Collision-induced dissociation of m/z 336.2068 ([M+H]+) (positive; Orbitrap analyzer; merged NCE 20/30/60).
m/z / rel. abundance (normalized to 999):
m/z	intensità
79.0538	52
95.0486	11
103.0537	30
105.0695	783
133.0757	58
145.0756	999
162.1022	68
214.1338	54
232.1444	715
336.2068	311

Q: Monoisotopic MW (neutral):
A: 335.1998
Q: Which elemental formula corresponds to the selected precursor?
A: C21H26N3O+
Q: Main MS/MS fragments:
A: 232.1444 C13H18N3O+; 145.0756 C9H9N2+; 105.0695 C8H9+
Q: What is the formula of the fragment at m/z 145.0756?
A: C9H9N2+
Q: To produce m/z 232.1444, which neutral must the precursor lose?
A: C8H8
Q: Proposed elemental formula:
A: C21H25N3O
Q: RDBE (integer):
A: 11
Q: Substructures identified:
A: amide; benzene ring; imidazole
Q: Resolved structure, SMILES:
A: CC(C)C(=O)NCCc1nc2ccccc2n1C(C)c1ccccc1
